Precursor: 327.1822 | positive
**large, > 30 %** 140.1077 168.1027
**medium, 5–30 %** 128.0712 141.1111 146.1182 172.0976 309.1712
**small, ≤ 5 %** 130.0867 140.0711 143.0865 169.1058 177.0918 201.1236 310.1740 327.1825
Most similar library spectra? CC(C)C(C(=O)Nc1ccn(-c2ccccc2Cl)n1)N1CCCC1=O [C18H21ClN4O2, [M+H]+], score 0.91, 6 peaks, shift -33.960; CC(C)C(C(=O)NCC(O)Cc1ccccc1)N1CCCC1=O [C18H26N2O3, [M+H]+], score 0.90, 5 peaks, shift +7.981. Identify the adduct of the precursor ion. [M+H]+. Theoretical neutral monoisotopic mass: 326.1743. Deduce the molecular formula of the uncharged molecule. C18H22N4O2. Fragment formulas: 309.1712 C18H21N4O+, 168.1027 C9H14NO2+, 140.1077 C8H14NO+. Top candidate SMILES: CC(C)C(C(=O)Nc1ccn(-c2ccccc2)n1)N1CCCC1=O. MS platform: Bruker timsTOF Pro 2. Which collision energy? 20 eV. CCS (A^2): 181.5.
